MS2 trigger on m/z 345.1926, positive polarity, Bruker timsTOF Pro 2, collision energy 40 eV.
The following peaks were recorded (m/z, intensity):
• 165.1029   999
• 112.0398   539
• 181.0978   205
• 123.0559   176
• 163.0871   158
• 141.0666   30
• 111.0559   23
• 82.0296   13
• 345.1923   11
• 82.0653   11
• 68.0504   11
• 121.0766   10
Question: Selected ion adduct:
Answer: [M+H]+
Question: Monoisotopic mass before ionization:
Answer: 344.1848
Question: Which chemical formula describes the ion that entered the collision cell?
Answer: C18H25N4O3+
Question: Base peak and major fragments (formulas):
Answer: 181.0978 C9H13N2O2+; 165.1029 C9H13N2O+; 163.0871 C9H11N2O+; 141.0666 C6H9N2O2+; 123.0559 C6H7N2O+; 112.0398 C5H6NO2+
Question: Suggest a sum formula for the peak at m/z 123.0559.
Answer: C6H7N2O+
Question: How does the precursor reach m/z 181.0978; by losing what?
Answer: C9H12N2O
Question: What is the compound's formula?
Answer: C18H24N4O3
Question: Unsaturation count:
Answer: 9
Question: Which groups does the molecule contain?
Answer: methoxy, tertiary amine, aniline nitrogen, pyridine, pyrrolidine
Question: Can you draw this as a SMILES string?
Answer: COc1cc(CN2CCC(Oc3cccnc3N3CCCC3)C2)on1
